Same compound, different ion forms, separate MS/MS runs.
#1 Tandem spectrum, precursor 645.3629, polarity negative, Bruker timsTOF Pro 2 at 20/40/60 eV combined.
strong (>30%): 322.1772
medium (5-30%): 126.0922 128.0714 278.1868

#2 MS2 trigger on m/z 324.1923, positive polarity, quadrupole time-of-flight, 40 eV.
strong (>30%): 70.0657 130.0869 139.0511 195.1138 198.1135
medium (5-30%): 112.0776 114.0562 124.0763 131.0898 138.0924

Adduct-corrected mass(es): 323.1851 from 645.3629 as [2M-H]-, 323.1850 from 324.1923 as [M+H]+.
What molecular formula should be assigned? C16H25N3O4. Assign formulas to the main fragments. from the [2M-H]- precursor, 322.1772 C16H24N3O4-, 278.1868 C15H24N3O2-, 128.0714 C6H10NO2-, 126.0922 C7H12NO-. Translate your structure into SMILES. CC(C)(C)c1noc(CCCC(=O)N2CCCC2CC(=O)O)n1.
